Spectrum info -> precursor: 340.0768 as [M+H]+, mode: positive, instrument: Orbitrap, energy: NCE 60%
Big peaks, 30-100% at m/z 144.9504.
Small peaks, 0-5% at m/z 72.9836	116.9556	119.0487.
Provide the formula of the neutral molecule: C16H18ClNO3S. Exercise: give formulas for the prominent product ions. 144.9504 C5H2ClOS+. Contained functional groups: amide, alcohol, benzene ring, thiophene, aryl chloride. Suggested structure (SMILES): C(O)COC(CNC(=O)c1ccc(Cl)s1)c1ccc(C)cc1.
